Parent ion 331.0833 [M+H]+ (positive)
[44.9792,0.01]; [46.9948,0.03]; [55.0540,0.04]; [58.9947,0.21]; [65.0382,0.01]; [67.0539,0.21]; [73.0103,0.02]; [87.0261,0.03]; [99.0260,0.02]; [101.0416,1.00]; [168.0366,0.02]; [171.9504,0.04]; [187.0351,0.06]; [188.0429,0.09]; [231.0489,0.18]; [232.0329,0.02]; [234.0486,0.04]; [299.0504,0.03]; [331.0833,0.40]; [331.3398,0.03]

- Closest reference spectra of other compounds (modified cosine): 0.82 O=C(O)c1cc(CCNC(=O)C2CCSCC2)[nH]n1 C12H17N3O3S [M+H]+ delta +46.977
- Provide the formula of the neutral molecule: C13H13F3N4OS
- Top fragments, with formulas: 231.0489 C8H6F3N4O+; 188.0429 C7H5F3N3+; 101.0416 C5H9S+; 87.0261 C4H7S+; 67.0539 C5H7+; 58.9947 C2H3S+; 55.0540 C4H7+
- Compute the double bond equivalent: 8
- Propose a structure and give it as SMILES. c1cn2c(C(F)(F)F)nc(C(=O)NC3CCCSC3)c2cn1
- Any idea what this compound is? N-(thian-3-yl)-3-(trifluoromethyl)imidazo[1,5-a]pyrazine-1-carboxamide
- Which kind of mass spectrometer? Orbitrap ID-X
- Collision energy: merged NCE 20/45/60
